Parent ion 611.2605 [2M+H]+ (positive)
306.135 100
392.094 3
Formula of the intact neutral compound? C16H19NO5
Precursor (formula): C32H39N2O10+
Which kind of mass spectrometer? Bruker timsTOF Pro 2
Collision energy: 20 eV
CCS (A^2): 233.7
